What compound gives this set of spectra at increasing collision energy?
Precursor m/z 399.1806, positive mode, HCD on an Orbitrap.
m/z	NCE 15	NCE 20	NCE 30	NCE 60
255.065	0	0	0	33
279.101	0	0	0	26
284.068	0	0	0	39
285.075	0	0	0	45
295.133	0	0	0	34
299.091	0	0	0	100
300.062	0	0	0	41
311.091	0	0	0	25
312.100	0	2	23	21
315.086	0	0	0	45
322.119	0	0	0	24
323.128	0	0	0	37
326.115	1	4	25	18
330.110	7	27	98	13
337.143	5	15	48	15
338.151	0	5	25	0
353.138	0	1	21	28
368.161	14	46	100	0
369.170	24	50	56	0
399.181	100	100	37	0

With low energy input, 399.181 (C23H27O6+) is the prominent product ion; with high energy input, 299.091 (C17H15O5+) is.
{"adduct": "[M+H-H2O]+", "fragments": "369.170 C22H25O5+, 368.161 C22H24O5+, 353.138 C21H21O5+, 338.151 C21H22O4+, 337.143 C21H21O4+, 330.110 C18H18O6+, 326.115 C19H18O5+, 323.128 C20H19O4+", "formula": "C23H28O7", "smiles": "COc1cc2c(c(OC)c1OC)-c1c(cc3c(c1OC)OCO3)CC(C)C(C)(O)C2", "name": "Besigomsin"}
